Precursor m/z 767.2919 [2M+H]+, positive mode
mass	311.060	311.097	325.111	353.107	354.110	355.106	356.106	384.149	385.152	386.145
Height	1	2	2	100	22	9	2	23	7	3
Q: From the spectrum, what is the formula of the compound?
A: C19H21N5O2S
Q: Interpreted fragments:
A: 384.149 C19H22N5O2S+
Q: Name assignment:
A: N-methyl-2-({3-oxo-4-phenyl-4,5,7,9-tetraazatricyclo[7.5.0.0,2,6]tetradeca-1,5,7-trien-8-yl}sulfanyl)acetamide
Q: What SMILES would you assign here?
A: CNC(=O)CSc1nc2nn(-c3ccccc3)c(=O)c-2c2n1CCCCC2
Q: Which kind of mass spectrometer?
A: Bruker timsTOF Pro 2
Q: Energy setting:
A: 60 eV
Q: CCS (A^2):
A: 253.8
